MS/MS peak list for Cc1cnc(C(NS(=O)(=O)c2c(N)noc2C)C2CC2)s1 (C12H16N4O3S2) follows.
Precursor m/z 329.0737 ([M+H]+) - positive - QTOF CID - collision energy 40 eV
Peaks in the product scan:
|mz|Relative|ion|
|---:|---:|---:|
|73.011|2||
|112.022|11|C5H6NS+|
|118.066|3||
|119.073|4||
|137.030|51|C7H7NS+|
|150.038|62|C8H8NS+|
|152.053|100|C8H10NS+|
CCS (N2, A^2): 168.5
